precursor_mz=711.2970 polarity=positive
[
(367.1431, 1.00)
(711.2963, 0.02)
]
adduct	[2M+Na]+
formula	C19H21FN2O3
instrument	Bruker timsTOF Pro 2
collision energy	20 eV
ccs	262.3
